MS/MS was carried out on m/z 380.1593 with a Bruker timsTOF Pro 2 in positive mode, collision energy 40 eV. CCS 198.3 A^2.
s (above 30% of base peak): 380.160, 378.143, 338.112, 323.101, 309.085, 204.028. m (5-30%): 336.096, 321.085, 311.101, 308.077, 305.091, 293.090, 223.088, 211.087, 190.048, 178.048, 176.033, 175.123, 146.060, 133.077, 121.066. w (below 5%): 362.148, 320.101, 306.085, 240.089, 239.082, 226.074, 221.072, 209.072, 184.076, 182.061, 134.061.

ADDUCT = [M+H]+
FORMULA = C19H20F3N3O2
SMILES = CCCN1Cc2cccc(NC(=O)c3ccnc(OCC(F)(F)F)c3)c2C1
